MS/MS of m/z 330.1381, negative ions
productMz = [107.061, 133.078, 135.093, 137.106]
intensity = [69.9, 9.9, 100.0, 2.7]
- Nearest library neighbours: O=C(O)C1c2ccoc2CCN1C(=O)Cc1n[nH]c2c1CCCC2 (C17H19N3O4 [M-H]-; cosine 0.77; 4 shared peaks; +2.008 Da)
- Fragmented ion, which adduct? [M-H]-
- Determine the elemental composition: C18H22ClN3O
- Interpreted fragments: 135.093 C8H11N2-; 133.078 C8H9N2-; 107.061 C6H7N2-
- Neutral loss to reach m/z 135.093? C10H10ClNO
- Canonical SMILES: CC(C)(NC(=O)Cc1n[nH]c2c1CCCC2)c1cccc(Cl)c1
- Instrument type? Bruker timsTOF Pro 2
- CE: 60 eV
- CCS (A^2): 186.9
